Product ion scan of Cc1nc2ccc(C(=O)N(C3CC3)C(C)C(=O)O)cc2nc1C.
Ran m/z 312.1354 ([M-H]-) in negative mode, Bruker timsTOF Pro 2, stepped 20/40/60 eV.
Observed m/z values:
strong (>30%): 157.077 [C10H9N2-] 171.093 197.109 199.088 240.151 [C15H18N3-] 268.147 [C16H18N3O-] 312.136 [C17H18N3O3-]
medium (5-30%): 159.092 [C10H11N2-] 185.108 210.103 [C13H12N3-] 213.103 [C13H13N2O-] 225.091 238.135 [C15H16N3-] 240.115 [C14H14N3O-] 250.135 [C16H16N3-] 266.130 [C16H16N3O-]
CCS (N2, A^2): 183.9
